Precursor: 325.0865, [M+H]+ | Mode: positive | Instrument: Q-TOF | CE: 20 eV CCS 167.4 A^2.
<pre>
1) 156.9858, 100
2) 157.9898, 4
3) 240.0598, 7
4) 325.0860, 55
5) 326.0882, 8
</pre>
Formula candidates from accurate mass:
C14H14ClFN4O2 (+0.9 ppm), C20H9FN4 (-5.9 ppm), C14H17ClN4OS (-6.0 ppm); 86 CHNOPSFCl formulas within 10 ppm
Give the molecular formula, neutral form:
C14H14ClFN4O2
Annotate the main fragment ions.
240.0598 C12H12ClFNO+, 156.9858 C7H3ClFO+
What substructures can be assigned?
amide, benzene ring, piperidine, aryl fluoride, aryl chloride
Resolved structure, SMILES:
c1(=O)[nH]ncn1C1CCN(C(=O)c2ccc(F)cc2Cl)CC1
